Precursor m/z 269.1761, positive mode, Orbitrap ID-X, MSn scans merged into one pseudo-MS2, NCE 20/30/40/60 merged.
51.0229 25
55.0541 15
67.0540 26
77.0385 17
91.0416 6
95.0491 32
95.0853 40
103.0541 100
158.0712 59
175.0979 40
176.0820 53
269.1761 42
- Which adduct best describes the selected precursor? [M+H]+
- Molecular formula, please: C16H20N4
- What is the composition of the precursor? C16H21N4+
- Fragment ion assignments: 175.0979 C9H11N4+, 158.0712 C9H8N3+, 95.0853 C7H11+, 67.0540 C5H7+, 51.0229 C4H3+
- Detected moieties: secondary amine, benzene ring
- Annotation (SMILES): c1cccc(-n2cnc(CNC3CC4CCC3C4)n2)c1
